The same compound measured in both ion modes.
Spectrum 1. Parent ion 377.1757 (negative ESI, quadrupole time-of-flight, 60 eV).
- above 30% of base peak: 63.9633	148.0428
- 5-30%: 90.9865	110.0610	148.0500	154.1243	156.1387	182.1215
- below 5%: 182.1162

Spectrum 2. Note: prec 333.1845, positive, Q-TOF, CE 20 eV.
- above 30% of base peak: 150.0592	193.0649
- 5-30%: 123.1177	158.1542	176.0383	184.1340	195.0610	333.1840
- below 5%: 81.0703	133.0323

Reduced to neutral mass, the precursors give 332.1775 from 377.1757 as [M+HCOO]-; 332.1772 from 333.1845 as [M+H]+.
1. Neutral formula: C15H28N2O4S
2. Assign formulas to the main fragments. from the [M+HCOO]- precursor, 154.1243 C9H16NO-, 148.0428 C5H10NO2S-, 110.0610 C6H8NO-, 90.9865 C2H3O2S-, 63.9633 O2S-
3. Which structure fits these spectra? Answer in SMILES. CC(CO)(NC(=O)NCC1CCS(=O)(=O)C1)C1CCCCC1
